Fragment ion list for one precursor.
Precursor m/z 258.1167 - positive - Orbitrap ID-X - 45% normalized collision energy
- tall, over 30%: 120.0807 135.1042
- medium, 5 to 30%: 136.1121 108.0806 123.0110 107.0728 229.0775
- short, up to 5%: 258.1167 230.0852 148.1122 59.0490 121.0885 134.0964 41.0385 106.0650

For [M+H]+ the neutral molecule weighs 258.1167 - 1.0073 = 257.1094.
Elemental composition C12H19NO3S (+3.3 ppm, RDBE 4), picked from 8 formulas within 5 ppm.
Product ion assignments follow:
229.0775 C10H15NO3S+, loss of C2H5
136.1121 C9H14N+, loss of C3H6O3S
135.1042 C9H13N+, loss of C3H7O3S
123.0110 C3H7O3S+, loss of C9H13N
120.0807 C8H10N+, loss of C4H10O3S
108.0806 C7H10N+, loss of C5H10O3S
107.0728 C7H9N+, loss of C5H11O3S
These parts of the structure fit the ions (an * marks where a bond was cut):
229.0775 *N(CCCS(=O)(=O)O)c1cccc(C)c1
136.1121 *N(CC)c1cccc(C)c1
135.1042 *N(CC)c1cccc(C)c1
123.0110 *CCCS(=O)(=O)O
Likely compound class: Toluenes
Taken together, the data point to CCN(CCCS(=O)(=O)O)c1cccc(C)c1 (C12H19NO3S).
